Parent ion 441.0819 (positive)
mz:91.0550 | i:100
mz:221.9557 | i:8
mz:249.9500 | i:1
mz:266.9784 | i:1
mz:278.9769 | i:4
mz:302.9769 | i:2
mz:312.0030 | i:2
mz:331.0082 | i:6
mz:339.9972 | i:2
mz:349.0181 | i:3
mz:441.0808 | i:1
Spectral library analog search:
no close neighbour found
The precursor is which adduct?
[M+H]+
Computed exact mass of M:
440.0736
Which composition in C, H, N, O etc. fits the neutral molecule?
C22H21BrN2O3
IHD?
13
Present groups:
amide, benzene ring, pyridine, aryl bromide
Molecule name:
N-benzyl-6-bromo-4-oxo-N-[(oxolan-2-yl)methyl]-1,4-dihydroquinoline-2-carboxamide
SMILES:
O=C(c1cc(=O)c2cc(Br)ccc2[nH]1)N(Cc1ccccc1)CC1CCCO1
Instrument:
Bruker timsTOF Pro 2
Collision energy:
40 eV
CCS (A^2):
196.5
